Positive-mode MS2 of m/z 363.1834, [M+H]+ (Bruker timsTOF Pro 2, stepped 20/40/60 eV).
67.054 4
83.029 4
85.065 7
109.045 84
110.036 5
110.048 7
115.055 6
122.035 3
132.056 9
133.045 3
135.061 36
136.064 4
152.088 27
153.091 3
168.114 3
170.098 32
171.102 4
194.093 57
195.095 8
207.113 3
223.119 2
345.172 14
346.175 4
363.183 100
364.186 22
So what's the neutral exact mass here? 362.1754. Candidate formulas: C15H24F2N4O4 (-1.2 ppm), C18H23FN4O3 (+1.9 ppm), C16H28FN2O4P (-2.6 ppm), C16H20F2N8 (-4.9 ppm); 64 CHNOPSFCl formulas within 10 ppm. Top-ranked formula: C18H23FN4O3. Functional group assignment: alcohol; urea; benzene ring; pyrazole; aryl fluoride. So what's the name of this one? 1-[3-(3-fluorophenyl)-2-hydroxypropyl]-3-{1-[(oxolan-2-yl)methyl]-1H-pyrazol-4-yl}urea. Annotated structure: O=C(NCC(O)Cc1cccc(F)c1)Nc1cnn(CC2CCCO2)c1.
